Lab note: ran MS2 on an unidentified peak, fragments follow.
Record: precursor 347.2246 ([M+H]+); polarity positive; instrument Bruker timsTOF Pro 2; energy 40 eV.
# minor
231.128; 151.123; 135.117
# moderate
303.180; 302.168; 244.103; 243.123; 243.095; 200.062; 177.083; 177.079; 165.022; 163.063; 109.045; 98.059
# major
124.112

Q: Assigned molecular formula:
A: C19H27FN4O
Q: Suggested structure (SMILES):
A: Cc1ccc(-c2noc(C(C)N3CCC(CN(C)C)CC3)n2)cc1F
